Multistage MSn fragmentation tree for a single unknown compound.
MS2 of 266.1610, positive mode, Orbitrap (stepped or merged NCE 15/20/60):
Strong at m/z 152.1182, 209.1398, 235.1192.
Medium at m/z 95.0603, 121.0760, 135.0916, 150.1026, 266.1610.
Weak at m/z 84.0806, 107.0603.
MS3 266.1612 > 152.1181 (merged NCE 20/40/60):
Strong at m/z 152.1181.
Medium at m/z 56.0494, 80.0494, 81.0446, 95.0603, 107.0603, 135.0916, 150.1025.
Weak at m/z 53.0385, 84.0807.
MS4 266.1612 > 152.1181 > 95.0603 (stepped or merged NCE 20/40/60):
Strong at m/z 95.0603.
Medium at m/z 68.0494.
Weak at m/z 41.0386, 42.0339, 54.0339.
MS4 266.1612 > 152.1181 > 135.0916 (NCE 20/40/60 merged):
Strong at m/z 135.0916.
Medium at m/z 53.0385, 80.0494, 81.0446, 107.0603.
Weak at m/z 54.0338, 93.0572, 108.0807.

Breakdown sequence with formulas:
C12H20N5O2+ -(C4H6N2O2)-> C8H14N3+ -(C3H7N)-> C5H7N2+
C12H20N5O2+ -(C4H6N2O2)-> C8H14N3+ -(H3N)-> C8H11N2+
Q: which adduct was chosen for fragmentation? [M+H]+
Formula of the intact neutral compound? C12H19N5O2
Structural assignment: CNC(=O)NCC(=O)N1CCC(c2cnc[nH]2)CC1
